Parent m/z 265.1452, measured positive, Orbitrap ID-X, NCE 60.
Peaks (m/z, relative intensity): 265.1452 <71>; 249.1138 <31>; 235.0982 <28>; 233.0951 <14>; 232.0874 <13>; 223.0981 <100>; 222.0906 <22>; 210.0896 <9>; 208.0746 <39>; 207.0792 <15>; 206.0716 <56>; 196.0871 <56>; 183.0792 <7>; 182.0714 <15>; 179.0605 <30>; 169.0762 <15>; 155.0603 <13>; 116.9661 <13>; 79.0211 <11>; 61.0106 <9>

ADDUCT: [M+H]+
FORMULA: C16H16N4
PRECURSOR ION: C16H17N4+
FRAGMENTS: 249.1138 C15H13N4+; 235.0982 C14H11N4+; 223.0981 C13H11N4+; 222.0906 C13H10N4+; 208.0746 C12H8N4+; 206.0716 C13H8N3+; 196.0871 C12H10N3+; 179.0605 C12H7N2+
RDBE: 11
CLASS: Organoheterocyclic compounds > Pyridines and derivatives > Bipyridines and oligopyridines
GROUPS: nitrile, pyridine
SMILES: CC1CCc2nc(N)c(C#N)c(-c3cccnc3)c2C1
